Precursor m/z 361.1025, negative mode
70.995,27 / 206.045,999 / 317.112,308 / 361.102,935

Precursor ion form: [M-H]-. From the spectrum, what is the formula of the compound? C18H19FN2O3S. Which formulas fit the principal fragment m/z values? 317.112 C17H18FN2OS-, 206.045 C11H9FNS-. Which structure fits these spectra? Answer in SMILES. Cc1nc(Cc2ccc(F)cc2)sc1C(=O)N1CCCC(C(=O)O)C1. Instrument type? Bruker timsTOF Pro 2. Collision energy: 20 eV. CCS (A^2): 195.3.
